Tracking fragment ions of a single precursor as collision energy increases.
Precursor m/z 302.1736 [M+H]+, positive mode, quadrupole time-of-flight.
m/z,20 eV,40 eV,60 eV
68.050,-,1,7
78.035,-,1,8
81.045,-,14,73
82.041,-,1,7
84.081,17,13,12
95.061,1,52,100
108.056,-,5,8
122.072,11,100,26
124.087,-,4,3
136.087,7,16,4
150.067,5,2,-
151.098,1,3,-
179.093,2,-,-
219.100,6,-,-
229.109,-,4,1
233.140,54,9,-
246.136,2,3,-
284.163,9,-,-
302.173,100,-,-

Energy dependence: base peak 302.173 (C14H20N7O+) at low CE -> 95.061 (C5H7N2+) at high CE.
1. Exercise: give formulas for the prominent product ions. 233.140 C12H17N4O+, 136.087 C7H10N3+, 122.072 C6H8N3+, 95.061 C5H7N2+, 84.081 C5H10N+, 81.045 C4H5N2+
2. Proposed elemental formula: C14H19N7O
3. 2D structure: CNc1nc(C)cc(C(=O)N2CCCCC2c2nc[nH]n2)n1
